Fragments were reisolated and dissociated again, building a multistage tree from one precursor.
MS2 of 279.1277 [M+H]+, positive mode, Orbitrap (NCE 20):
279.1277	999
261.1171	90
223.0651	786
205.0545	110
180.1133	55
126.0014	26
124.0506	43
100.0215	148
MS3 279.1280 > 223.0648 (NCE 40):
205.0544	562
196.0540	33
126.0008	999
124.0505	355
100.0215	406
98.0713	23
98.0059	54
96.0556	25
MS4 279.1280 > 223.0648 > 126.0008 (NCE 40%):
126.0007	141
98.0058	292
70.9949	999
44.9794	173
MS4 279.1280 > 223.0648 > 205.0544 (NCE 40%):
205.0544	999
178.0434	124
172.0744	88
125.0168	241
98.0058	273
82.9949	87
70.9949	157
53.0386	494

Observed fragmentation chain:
C13H19N4OS+ -(C4H8)-> C9H11N4OS+ -(C4H7N3)-> C5H4NOS+
C13H19N4OS+ -(C4H8)-> C9H11N4OS+ -(H2O)-> C9H9N4S+
{"formula": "C13H18N4OS", "smiles": "O=C(Nc1cc(C)n(C(C)CC)n1)c1scnc1C"}
